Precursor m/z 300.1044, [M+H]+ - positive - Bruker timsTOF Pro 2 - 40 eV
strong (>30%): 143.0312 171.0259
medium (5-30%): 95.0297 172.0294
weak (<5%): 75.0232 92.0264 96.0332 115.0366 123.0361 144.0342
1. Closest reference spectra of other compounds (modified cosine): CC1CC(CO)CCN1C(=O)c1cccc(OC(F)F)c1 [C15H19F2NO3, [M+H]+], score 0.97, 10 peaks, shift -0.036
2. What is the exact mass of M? 299.0969
3. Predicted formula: C14H15F2NO4
4. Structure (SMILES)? c1(OC(F)F)cccc(C(=O)N2CCC(C(=O)O)CC2)c1
